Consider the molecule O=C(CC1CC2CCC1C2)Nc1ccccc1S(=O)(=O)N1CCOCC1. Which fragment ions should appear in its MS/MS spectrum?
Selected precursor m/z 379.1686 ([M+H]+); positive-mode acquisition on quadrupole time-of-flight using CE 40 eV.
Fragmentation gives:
Strong [> 30 %] at m/z 109.1015 95.0858.
Medium [5–30 %] at m/z 292.1011 67.0546 156.0114 88.0757 92.0501 137.0960 108.0446.
Weak [≤ 5 %] at m/z 243.0791 86.0598 81.0700.
Collision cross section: 185.7
